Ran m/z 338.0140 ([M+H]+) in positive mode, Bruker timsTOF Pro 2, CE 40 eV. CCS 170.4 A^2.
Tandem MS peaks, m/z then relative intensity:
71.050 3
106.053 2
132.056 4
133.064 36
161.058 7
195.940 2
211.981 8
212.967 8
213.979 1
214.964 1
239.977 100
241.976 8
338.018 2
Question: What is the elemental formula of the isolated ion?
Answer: C13H13BrN3O3+
Question: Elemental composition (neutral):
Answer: C13H12BrN3O3
Question: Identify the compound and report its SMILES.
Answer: C1(C(=O)Nc2cc(-c3ccc(Br)o3)ncn2)CCCO1
Question: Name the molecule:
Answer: (2R)-N-[6-(5-bromofuran-2-yl)pyrimidin-4-yl]oxolane-2-carboxamide
